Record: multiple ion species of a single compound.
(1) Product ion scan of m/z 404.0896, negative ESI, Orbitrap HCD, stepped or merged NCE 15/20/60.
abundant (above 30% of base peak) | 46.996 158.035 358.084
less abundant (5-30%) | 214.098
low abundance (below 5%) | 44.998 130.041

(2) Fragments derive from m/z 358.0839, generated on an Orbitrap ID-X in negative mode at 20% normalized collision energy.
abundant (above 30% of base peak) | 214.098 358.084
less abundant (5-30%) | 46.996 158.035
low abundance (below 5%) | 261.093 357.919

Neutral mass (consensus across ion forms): 359.0914 from 404.0896 as [M+HCOO]-; 359.0912 from 358.0839 as [M-H]-
1. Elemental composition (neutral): C15H16F3N3O2S
2. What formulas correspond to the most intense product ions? from the [M-H]- precursor, 214.098 C12H12N3O-; 158.035 C8H4N3O-; 46.996 CH3S-
3. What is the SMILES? CSCC(C)(C)C(=O)Nc1ccc(-c2noc(C(F)(F)F)n2)cc1
